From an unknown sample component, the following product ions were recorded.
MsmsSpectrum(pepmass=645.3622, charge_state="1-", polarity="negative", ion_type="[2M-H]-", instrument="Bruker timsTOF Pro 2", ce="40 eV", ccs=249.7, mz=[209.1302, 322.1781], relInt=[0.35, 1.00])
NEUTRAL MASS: 323.1845
PRECURSOR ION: C32H49N6O8-
FORMULA: C16H25N3O4
RDBE: 6
GROUPS: carboxylic acid, amide, morpholine, pyrazole
SMILES: CC(C)c1cc(C(=O)N2CCOCC2C(=O)O)nn1C(C)(C)C
